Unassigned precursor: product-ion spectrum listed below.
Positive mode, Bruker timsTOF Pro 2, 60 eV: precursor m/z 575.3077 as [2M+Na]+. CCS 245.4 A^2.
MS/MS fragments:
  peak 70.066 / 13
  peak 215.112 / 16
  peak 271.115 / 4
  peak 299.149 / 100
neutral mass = 276.1586
fragments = 299.149 C14H20N4NaO2+, 70.066 C4H8N+
formula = C14H20N4O2
smiles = O=C(NC1C=CCCC1)NC1(c2noc(C)n2)CCC1
